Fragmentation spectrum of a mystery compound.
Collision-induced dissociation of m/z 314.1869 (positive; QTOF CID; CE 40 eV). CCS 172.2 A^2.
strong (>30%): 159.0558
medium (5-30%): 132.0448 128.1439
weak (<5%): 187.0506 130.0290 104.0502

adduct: [M+H]+
precursor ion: C18H24N3O2+
formula: C18H23N3O2
groups: amide; benzene ring
name: 2-[2-(4-ethylazepan-1-yl)-2-oxoethyl]-1,2-dihydrophthalazin-1-one
smiles: CCC1CCCN(C(=O)Cn2ncc3ccccc3c2=O)CC1
